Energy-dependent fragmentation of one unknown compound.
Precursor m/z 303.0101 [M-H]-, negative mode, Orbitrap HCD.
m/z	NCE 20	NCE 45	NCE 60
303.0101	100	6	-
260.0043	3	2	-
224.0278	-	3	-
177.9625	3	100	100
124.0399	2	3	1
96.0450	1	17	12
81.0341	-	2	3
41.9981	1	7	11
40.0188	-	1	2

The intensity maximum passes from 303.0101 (C12H10Cl2FN2O2-) at low energy to 177.9625 (C6H3Cl2FN-) at high energy.
Question: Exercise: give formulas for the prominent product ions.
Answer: 177.9625 C6H3Cl2FN-; 96.0450 C5H6NO-; 41.9981 CNO-
Question: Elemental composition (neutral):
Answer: C12H11Cl2FN2O2
Question: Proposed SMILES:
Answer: O=C1CCCC(C(=O)Nc2cc(Cl)c(F)c(Cl)c2)N1
